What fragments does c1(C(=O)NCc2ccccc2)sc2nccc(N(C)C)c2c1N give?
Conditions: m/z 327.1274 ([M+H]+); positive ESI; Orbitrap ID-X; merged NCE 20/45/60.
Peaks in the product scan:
(327.1269, 100) C17H19N4OS+
(220.0541, 65) C10H10N3OS+
(192.0589, 36) C9H10N3S+
(165.0479, 15)
(178.0432, 9) C8H8N3S+
(158.0710, 6)
(164.0400, 6)
(149.0706, 5)
(191.0272, 4) C9H7N2OS+
(151.0321, 4) C7H7N2S+
(163.0322, 3) C8H7N2S+
(131.0600, 2)
(189.0116, 2) C9H5N2OS+
(150.0242, 2) C7H6N2S+
